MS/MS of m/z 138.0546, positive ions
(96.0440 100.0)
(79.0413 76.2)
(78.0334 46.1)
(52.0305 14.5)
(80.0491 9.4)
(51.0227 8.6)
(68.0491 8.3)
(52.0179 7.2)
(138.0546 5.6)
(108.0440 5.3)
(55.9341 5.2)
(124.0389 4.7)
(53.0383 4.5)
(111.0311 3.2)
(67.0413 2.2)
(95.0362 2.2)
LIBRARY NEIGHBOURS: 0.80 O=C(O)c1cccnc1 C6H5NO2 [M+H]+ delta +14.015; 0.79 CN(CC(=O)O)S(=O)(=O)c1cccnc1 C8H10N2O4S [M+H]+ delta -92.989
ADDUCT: [M+H]+
CANDIDATE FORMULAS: C7H7NO2 (-2.6 ppm)
FORMULA: C7H7NO2
FRAGMENTS: 108.0440 C6H6NO+, 96.0440 C5H6NO+, 80.0491 C5H6N+, 79.0413 C5H5N+, 78.0334 C5H4N+
CLASS: Organoheterocyclic compounds > Pyridines and derivatives > Pyridinecarboxylic acids and derivatives
SMILES: COC(=O)c1cccnc1
NAME: Methyl nicotinate
REPORTED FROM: Annona muricata
INSTRUMENT: Orbitrap ID-X
COLLISION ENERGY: NCE 60
